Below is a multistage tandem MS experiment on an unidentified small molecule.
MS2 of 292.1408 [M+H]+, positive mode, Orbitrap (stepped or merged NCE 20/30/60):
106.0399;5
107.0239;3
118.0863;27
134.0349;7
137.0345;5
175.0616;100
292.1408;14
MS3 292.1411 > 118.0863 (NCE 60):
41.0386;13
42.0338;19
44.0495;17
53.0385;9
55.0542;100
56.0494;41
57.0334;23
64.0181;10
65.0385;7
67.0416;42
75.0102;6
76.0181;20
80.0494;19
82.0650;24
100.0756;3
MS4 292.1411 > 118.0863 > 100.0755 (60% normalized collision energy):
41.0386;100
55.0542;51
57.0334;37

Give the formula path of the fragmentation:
C13H18N5O3+ -(C8H6N4O)-> C5H12NO2+ -(H2O)-> C5H10NO+
Formula: C13H17N5O3
Smiles: C1(O)CC(CO)N(C(=O)Nc2ccc3nc(C)nn3c2)C1
Name: (2S,4S)-4-hydroxy-2-(hydroxymethyl)-N-{2-methyl-[1,2,4]triazolo[1,5-a]pyridin-6-yl}pyrrolidine-1-carboxamide
